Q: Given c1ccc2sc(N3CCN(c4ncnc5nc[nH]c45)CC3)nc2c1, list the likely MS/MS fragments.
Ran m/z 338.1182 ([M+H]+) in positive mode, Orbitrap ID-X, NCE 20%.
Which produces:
(162.0775, 28) <C7H8N5+>; (177.0485, 6) <C9H9N2S+>; (188.0931, 3) <C9H10N5+>; (295.0770, 3) <C14H11N6S+>; (338.1185, 100) <C16H16N7S+>
